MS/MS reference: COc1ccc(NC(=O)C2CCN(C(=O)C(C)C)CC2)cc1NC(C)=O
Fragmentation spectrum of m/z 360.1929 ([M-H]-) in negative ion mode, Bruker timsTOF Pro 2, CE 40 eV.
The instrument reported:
pic 122.0494 / 3, pic 149.0358 / 100, pic 164.0597 / 9, pic 191.0464 / 83, pic 232.1085 / 4, pic 274.1171 / 2, pic 303.1589 / 7, pic 330.1462 / 10, pic 345.1684 / 4.
